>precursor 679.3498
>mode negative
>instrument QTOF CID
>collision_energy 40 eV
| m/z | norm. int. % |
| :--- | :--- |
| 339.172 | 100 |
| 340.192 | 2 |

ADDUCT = [2M-H]-
FORMULA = C20H24N2O3
